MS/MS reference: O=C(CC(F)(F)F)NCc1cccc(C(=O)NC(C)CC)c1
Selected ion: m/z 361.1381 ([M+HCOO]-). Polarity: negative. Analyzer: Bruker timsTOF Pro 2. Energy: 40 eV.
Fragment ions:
104.0505  4 <C7H6N->,
132.0459  7 <C8H6NO->,
203.1190  12 <C12H15N2O->,
231.1140  100 <C13H15N2O2->
CCS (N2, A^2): 180.7
